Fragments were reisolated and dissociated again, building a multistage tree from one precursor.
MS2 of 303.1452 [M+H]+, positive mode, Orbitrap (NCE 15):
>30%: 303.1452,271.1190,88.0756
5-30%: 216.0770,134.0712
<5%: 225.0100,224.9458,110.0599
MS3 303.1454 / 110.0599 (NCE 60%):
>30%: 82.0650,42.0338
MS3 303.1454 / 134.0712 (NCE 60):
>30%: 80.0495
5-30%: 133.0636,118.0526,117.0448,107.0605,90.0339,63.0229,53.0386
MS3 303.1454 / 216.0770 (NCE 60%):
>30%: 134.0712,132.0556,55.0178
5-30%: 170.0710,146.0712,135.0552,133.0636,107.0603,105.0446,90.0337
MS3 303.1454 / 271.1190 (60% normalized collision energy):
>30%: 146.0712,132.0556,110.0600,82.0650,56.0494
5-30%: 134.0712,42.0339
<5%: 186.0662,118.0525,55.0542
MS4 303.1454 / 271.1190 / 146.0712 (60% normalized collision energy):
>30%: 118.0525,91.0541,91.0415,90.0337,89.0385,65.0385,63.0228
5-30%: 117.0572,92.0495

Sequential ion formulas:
C15H19N4O3+, minus C9H11N3O2 gives C6H8NO+
C15H19N4O3+, minus C8H11NO3 gives C7H8N3+
C15H19N4O3+, minus C4H9NO gives C11H10N3O2+
C15H19N4O3+, minus CH4O gives C14H15N4O2+, minus C6H7NO2 gives C8H8N3+
Question: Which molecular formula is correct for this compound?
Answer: C15H18N4O3
Question: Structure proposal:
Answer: COCCN1CC(C(=O)Nc2ccc3[nH]ncc3c2)CC1=O
